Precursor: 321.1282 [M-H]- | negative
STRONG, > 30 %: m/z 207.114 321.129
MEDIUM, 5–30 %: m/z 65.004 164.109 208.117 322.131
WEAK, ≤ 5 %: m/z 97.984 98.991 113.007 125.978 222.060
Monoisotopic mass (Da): 322.1351
What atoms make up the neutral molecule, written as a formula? C16H22N2O3S
Main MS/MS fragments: 207.114 C11H15N2O2-, 164.109 C10H14NO-, 113.007 C5H5OS-, 65.004 C4HO-
What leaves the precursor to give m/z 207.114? C5H6OS
Give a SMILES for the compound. C=CCNC(=O)C1(NC(=O)c2ccc(SC)o2)CCCCC1
Name: 5-(methylsulfanyl)-N-{1-[(prop-2-en-1-yl)carbamoyl]cyclohexyl}furan-2-carboxamide
Instrument: Bruker timsTOF Pro 2
CE: stepped 20/40/60 eV
CCS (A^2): 180.7
